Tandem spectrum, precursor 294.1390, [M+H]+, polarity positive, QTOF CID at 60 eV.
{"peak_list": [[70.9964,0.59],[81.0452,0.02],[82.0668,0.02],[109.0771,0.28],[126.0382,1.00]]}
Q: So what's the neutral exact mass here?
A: 293.1310
Q: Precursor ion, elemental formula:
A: C13H20N5OS+
Q: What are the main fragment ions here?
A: 126.0382 C6H8NS+; 109.0771 C6H9N2+
Q: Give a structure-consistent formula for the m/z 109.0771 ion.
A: C6H9N2+
Q: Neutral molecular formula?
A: C13H19N5OS
Q: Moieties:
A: urea, pyrazole, thiazole
Q: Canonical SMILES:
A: CCc1nc(CNC(=O)NCCc2cnn(C)c2)cs1
